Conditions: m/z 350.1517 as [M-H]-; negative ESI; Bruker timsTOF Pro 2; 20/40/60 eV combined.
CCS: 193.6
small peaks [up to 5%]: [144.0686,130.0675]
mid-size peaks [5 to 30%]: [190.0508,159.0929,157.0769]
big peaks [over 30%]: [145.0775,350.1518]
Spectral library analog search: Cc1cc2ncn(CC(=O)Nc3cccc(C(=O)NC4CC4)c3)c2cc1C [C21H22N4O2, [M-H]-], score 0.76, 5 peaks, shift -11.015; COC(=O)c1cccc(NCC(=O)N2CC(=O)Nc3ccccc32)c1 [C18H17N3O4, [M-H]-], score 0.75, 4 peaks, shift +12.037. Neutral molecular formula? C20H21N3O3. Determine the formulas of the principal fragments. 190.0508 C10H8NO3-, 159.0929 C10H11N2-, 157.0769 C10H9N2-, 145.0775 C9H9N2-. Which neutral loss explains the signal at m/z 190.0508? C10H12N2. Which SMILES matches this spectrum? COC(=O)c1ccc(CNC(=O)Cn2cnc3cc(C)c(C)cc32)cc1.
